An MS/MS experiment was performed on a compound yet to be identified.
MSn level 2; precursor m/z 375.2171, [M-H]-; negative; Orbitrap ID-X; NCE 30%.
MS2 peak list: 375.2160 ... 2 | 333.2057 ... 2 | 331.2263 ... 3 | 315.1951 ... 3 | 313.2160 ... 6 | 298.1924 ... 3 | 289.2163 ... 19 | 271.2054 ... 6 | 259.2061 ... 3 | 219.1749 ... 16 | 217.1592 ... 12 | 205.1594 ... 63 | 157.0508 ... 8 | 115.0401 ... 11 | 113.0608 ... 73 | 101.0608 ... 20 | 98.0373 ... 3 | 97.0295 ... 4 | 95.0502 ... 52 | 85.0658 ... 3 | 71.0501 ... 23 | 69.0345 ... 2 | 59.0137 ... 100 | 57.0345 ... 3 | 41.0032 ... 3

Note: [M-H]- assumed; M = 375.2171 + 1.0073 = 376.2244 Da.
A 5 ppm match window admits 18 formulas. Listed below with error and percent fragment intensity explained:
C16H33N4O4P +1.2 ppm, 100%
C22H32O5 -1.6 ppm, 100%
C15H29FN6O4 +2.5 ppm, 100%
Tied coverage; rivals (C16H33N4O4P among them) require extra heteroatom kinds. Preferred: C22H32O5, -1.6 ppm, RDBE 7.
Fragment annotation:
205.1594 C14H21O-, loss of C8H10O4
113.0608 C6H9O2-, loss of C16H22O3
95.0502 C6H7O-, loss of C16H24O4
71.0501 C4H7O-, loss of C18H24O4
59.0137 C2H3O2-, loss of C20H28O3; acetate or sugar cross-ring ion
Observed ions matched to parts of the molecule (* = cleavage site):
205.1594 *C1C(C)=CC(=O)C2C(C)(C)CCCC12C
71.0501 *C(=O)C=C(*)C
59.0137 *OC(C)=O
This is 16-Acetoxy-6-oxo-7,13-labdadien-15-oic acid (C22H32O5): CC(=O)OCC(=CC(=O)O)CCC1C(C)=CC(=O)C2C(C)(C)CCCC12C
Similar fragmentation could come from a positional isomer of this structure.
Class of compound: Diterpenoids
